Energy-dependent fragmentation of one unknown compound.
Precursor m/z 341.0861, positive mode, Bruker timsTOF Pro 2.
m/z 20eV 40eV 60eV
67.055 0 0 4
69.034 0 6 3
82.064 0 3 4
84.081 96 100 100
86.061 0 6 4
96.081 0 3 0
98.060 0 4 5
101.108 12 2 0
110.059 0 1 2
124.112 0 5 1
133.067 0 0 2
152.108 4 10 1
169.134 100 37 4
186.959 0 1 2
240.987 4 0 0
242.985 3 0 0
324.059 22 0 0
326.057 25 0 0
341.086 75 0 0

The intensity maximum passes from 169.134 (C9H17N2O+) at low energy to 84.081 (C5H10N+) at high energy.
Q: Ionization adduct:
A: [M+H]+
Q: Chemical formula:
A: C15H21BrN2O2
Q: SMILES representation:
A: NC1CCCN(C(=O)CCCOc2ccccc2Br)C1
Q: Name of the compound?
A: 1-(3-aminopiperidin-1-yl)-4-(2-bromophenoxy)butan-1-one
